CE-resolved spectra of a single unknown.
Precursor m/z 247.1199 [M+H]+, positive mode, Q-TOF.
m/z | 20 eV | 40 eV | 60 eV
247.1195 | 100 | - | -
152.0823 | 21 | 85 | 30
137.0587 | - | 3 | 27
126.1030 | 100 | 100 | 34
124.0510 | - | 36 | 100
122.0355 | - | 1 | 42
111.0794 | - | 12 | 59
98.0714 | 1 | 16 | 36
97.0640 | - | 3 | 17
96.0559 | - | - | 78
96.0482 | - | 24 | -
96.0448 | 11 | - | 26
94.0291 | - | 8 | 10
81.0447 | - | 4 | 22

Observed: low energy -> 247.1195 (C12H15N4O2+) base peak; high energy -> 124.0510 (C5H6N3O+) base peak.
1. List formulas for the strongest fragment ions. 152.0823 C7H10N3O+; 126.1030 C6H12N3+; 124.0510 C5H6N3O+; 122.0355 C5H4N3O+; 98.0714 C4H8N3+; 96.0559 C4H6N3+; 96.0448 C5H6NO+; 81.0447 C4H5N2+
2. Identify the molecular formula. C12H14N4O2
3. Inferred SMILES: CCc1cc(NC(=O)c2ncccc2O)n(C)n1
4. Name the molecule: N-(3-ethyl-1-methyl-1H-pyrazol-5-yl)-3-hydroxypyridine-2-carboxamide
